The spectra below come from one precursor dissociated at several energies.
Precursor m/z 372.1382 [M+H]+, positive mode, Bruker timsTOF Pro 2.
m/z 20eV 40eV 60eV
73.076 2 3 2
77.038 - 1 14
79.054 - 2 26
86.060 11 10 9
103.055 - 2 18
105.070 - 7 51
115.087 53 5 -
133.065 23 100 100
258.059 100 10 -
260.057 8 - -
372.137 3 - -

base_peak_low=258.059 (C14H12NO2S+); base_peak_high=133.065 (C9H9O+)
Q: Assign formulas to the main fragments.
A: 258.059 C14H12NO2S+, 133.065 C9H9O+, 115.087 C5H11N2O+, 105.070 C8H9+, 103.055 C8H7+, 86.060 C4H8NO+, 79.054 C6H7+, 77.038 C6H5+
Q: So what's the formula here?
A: C19H21N3O3S
Q: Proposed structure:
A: CCc1ccc(C(=O)Nc2sccc2C(=O)N2CCNC(=O)CC2)cc1
